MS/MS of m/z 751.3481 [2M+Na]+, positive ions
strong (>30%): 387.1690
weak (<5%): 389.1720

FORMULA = C22H24N2O3
FRAGMENTS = 387.1690 C22H24N2NaO3+
INSTRUMENT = Bruker timsTOF Pro 2
COLLISION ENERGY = 20 eV
CCS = 272.9
